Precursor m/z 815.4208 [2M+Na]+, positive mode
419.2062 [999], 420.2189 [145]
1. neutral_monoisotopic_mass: 396.2161
2. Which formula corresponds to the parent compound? C22H28N4O3
3. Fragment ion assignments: 419.2062 C22H28N4NaO3+
4. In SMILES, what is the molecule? Cn1cc2c(n1)CCCC2NC(=O)C1CCN(C(=O)COc2ccccc2)CC1
5. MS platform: Bruker timsTOF Pro 2
6. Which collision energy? stepped 20/40/60 eV
